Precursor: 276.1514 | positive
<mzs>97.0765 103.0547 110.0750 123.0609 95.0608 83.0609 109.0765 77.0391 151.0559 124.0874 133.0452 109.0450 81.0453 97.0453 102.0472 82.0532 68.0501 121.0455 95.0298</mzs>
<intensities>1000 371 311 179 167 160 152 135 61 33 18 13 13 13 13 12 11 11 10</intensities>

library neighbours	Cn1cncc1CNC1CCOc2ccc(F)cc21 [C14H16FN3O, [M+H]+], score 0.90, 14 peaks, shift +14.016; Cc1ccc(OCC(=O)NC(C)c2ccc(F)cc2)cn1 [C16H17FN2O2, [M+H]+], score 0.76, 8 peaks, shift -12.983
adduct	[M+H]+
formula	C15H18FN3O
fragments	123.0609 C8H8F+, 103.0547 C8H7+, 97.0765 C5H9N2+
diagnostic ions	77.0391 = phenyl
smiles	Cc1ncc(CNC2CCOc3ccc(F)cc32)n1C
instrument	Bruker timsTOF Pro 2
collision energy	60 eV
ccs	157.0
